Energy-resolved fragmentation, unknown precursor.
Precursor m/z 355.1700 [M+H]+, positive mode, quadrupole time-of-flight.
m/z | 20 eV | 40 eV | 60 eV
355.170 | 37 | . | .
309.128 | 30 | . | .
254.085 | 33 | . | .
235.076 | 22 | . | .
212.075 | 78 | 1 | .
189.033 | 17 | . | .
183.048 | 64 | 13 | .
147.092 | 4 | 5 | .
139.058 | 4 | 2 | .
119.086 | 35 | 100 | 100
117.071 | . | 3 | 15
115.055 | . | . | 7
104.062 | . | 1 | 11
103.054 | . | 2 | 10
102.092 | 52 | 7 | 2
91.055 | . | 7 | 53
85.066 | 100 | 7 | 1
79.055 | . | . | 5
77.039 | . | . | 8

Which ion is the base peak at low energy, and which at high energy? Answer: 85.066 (C5H9O+) and 119.086 (C9H11+), respectively.
Which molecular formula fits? C17H26N2O4S. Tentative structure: CCOC1CC1NC(=O)CCNS(=O)(=O)c1c(C)cc(C)cc1C. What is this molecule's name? N-(2-ethoxycyclopropyl)-3-(2,4,6-trimethylbenzenesulfonamido)propanamide.
